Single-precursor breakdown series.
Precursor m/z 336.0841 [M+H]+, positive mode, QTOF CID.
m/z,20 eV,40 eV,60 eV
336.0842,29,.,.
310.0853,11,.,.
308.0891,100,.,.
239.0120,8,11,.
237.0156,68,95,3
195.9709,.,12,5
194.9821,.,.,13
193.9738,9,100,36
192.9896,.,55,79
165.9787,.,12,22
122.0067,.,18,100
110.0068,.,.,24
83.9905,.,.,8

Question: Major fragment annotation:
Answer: 308.0891 C14H18N3OS2+; 237.0156 C10H9N2OS2+; 194.9821 C8H5NOS2+; 193.9738 C8H4NOS2+; 192.9896 C8H5N2S2+; 165.9787 C7H4NS2+
Question: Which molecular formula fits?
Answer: C15H17N3O2S2
Question: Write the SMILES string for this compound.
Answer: c1csc(-c2nc(C(=O)N3CCNC(=O)C3C(C)C)cs2)c1
